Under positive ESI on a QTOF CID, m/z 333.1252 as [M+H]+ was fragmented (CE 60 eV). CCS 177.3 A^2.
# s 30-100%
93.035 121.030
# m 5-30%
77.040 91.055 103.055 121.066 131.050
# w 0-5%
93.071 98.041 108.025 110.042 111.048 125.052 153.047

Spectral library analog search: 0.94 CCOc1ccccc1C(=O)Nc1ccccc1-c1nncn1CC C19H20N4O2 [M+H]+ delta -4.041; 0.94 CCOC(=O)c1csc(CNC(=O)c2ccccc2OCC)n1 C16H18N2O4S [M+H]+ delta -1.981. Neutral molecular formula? C17H17FN2O4. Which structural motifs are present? amide; methoxy; carbamate; benzene ring; aryl fluoride. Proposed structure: CCOc1ccccc1C(=O)Nc1ccc(F)c(NC(=O)OC)c1.
